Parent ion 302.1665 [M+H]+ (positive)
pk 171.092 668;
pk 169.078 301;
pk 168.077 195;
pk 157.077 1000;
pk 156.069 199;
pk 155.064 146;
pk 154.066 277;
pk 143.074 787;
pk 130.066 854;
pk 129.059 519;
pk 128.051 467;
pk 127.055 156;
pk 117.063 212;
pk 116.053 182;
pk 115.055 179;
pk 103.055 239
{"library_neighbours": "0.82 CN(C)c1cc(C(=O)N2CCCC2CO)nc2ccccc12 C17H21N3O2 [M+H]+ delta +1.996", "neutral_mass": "301.1590", "formula": "C17H20FN3O", "precursor_ion": "C17H21FN3O+", "fragments": "157.077 C7H10FN2O+; 143.074 C7H10FNO+; 130.066 C6H9FNO+", "groups": "amide; benzene ring; pyridine; piperazine", "smiles": "CC(C)(F)C(=O)N1CCN(c2cncc3ccccc23)CC1", "instrument": "Bruker timsTOF Pro 2", "collision_energy": "60 eV", "ccs": "173.6"}
